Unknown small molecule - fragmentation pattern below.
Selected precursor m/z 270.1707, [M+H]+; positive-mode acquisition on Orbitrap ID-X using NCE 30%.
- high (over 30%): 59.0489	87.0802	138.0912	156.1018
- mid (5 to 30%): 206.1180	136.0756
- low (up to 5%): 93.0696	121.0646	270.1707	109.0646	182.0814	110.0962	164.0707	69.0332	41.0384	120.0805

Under [M+H]+, neutral M equals 270.1707 - 1.0073 = 269.1634 Da.
5 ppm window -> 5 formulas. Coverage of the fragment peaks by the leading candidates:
C7H23N7O2S +0.1 ppm, 78%
C11H24FNO5 -1.6 ppm, 62%
C15H19N5 -2.3 ppm, 4%
C14H23NO4 +2.7 ppm, 96%
C12H25F2NOS +3.5 ppm, 64%
Evidence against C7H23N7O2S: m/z 138.0912 is matched only by C8H12NO+ from C14H23NO4.
C14H23NO4 (+2.7 ppm, RDBE 4) gives the best fit to the product ions.
Fragment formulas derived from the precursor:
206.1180 C12H16NO2+, loss of C2H8O2
156.1018 C8H14NO2+, loss of C6H10O2
138.0912 C8H12NO+, loss of C6H12O3
136.0756 C8H10NO+, loss of C6H14O3
121.0646 C8H9O+, loss of C6H15NO3
109.0646 C7H9O+, loss of C7H15NO3
93.0696 C7H9+, loss of C7H15NO4
87.0802 C5H11O+, loss of C9H13NO3
59.0489 C3H7O+, loss of C11H17NO3
Proposed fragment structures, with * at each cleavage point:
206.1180 *C(=O)C1CC12CCN(C(=O)C(*)CC)CC2
156.1018 *N1CCC2(CC1)CC2C(=O)O
87.0802 *C(CC)OCC
Spectrum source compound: CCOC(CC)C(=O)N1CCC2(CC1)CC2C(=O)O, C14H23NO4.
